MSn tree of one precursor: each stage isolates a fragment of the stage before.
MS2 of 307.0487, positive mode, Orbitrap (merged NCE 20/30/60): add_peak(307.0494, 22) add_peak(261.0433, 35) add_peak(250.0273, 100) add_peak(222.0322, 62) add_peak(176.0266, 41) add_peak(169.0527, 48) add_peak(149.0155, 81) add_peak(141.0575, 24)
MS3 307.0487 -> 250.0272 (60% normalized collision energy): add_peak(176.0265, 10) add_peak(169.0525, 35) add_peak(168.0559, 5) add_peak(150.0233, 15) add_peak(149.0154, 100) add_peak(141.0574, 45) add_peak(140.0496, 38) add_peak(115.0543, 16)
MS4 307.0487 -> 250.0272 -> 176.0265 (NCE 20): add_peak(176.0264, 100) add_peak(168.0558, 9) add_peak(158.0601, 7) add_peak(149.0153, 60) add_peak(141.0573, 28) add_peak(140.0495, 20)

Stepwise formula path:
C14H12ClN2O4+ -(C2H3NO)-> C12H9ClNO3+ -(C2H2O3)-> C10H7ClN+
1. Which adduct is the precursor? [M+H]+
2. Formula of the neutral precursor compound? C14H11ClN2O4
3. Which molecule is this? Vadadustat
4. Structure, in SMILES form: O=C(O)CNC(=O)c1ncc(-c2cccc(Cl)c2)cc1O
